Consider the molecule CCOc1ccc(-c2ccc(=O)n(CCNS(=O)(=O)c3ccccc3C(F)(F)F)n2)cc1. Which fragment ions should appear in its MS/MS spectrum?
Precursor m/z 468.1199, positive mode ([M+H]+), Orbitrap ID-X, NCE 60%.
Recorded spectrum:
	145.0255 0.189 = C7H4F3+
	146.0597 0.067
	148.0753 0.078
	160.0753 0.085
	170.0597 0.160
	172.0625 0.074
	173.0710 0.094 = C10H9N2O+
	174.0546 0.200
	186.0785 0.105
	187.0863 0.380 = C11H11N2O+
	189.0656 0.139 = C10H9N2O2+
	198.0546 0.230
	199.0500 0.097 = C11H7N2O2+
	200.0577 0.107 = C11H8N2O2+
	201.0653 0.158 = C11H9N2O2+
	202.0729 0.084 = C11H10N2O2+
	214.0734 0.200 = C12H10N2O2+
	215.0813 0.793 = C12H11N2O2+
	217.0969 0.271 = C12H13N2O2+
	243.1125 1.000 = C14H15N2O2+
